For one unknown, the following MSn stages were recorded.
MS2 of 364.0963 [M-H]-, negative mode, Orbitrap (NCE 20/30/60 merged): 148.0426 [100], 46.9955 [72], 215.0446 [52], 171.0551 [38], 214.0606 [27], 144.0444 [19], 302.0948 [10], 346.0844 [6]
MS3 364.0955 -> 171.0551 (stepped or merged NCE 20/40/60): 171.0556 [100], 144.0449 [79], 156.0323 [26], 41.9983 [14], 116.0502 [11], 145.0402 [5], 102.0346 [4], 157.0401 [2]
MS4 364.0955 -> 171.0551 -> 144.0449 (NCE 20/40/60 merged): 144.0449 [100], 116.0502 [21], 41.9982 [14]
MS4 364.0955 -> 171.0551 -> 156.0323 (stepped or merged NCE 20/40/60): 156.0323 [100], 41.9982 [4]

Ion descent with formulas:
C16H18N3O5S- -(C6H11NO4S)-> C10H7N2O- -(CHN)-> C9H6NO-
C16H18N3O5S- -(C6H11NO4S)-> C10H7N2O- -(CH3)-> C9H4N2O-
Question: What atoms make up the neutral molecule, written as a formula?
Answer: C16H19N3O5S
Question: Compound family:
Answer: Carboxylic acids and derivatives
Question: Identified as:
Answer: EiM07-17664
Question: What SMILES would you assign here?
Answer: CSCCC(NC(=O)C(C)n1c(=O)[nH]c2ccccc2c1=O)C(=O)O
